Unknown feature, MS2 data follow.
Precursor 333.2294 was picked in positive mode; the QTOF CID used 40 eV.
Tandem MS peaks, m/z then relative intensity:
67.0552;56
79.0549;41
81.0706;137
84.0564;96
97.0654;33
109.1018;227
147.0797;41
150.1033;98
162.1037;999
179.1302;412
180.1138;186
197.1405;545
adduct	[M+H]+
formula	C18H28N4O2
smiles	Cn1cnnc1C1CC(O)C(CNC(=O)C2(C3CCC3)CCC2)C1
